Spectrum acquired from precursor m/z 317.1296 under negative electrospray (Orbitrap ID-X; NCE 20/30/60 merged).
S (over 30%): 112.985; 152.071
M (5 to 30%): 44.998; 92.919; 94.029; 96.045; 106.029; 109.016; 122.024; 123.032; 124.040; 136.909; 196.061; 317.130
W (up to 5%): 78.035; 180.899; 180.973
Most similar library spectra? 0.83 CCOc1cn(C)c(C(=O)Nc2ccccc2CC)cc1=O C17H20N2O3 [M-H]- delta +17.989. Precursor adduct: [M-H]-. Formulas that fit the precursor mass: C17H22ClF3 (+2.1 ppm), C17H19FN2O3 (-3.4 ppm), C15H18F4N2O (+4.2 ppm); 21 CHNOPSFCl formulas within 5 ppm. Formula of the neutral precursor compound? C17H19FN2O3. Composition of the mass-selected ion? C17H18FN2O3-. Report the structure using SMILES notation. c1cc(CCNC(=O)c2cc(=O)c(OCC)cn2C)ccc1F.
